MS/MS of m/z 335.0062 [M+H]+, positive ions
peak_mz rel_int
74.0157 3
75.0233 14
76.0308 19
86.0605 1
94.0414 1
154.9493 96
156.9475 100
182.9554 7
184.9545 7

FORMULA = C11H15BrN2O3S
SMILES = CNC(=O)CCN(C)S(=O)(=O)c1ccccc1Br
INSTRUMENT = Bruker timsTOF Pro 2
COLLISION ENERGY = 60 eV
CCS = 159.3
